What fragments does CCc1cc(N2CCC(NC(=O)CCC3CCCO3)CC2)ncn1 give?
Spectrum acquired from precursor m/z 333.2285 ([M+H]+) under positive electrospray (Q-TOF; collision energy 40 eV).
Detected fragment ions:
79.0552 42 C6H7+
81.0709 129 C6H9+
85.0295 254 C4H5O2+
109.0675 89
124.0879 70 C6H10N3+
126.0926 39 C7H12NO+
127.0763 390 C7H11O2+
136.0878 999 C7H10N3+
162.1034 138 C9H12N3+
190.1348 984 C11H16N3+
207.1613 738 C11H19N4+
333.2301 568 C18H29N4O2+
CCS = 188.7
